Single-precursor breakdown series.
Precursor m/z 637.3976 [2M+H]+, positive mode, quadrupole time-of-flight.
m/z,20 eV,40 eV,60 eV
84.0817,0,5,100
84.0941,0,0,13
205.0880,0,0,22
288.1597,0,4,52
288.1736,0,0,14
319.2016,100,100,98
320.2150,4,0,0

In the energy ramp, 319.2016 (C18H27N2O3+) starts as the base peak and 84.0817 (C5H10N+) ends as it.
FRAGMENTS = 319.2016 C18H27N2O3+, 288.1597 C17H22NO3+, 84.0941 C6H12+, 84.0817 C5H10N+
FORMULA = C18H26N2O3
NAME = 3-(3,4-dihydro-2H-1,5-benzodioxepin-7-yl)-1-[3-(methylamino)piperidin-1-yl]propan-1-one
SMILES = CNC1CCCN(C(=O)CCc2ccc3c(c2)OCCCO3)C1
